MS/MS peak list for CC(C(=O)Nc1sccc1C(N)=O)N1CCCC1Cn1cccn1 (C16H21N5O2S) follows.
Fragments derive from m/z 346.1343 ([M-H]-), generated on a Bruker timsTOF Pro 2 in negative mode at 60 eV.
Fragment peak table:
140.005 100
67.031 53 C3H3N2-
107.026 47
97.000 44 C4H3NS-
141.002 7
123.984 4
106.019 4
Ion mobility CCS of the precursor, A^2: 181.1
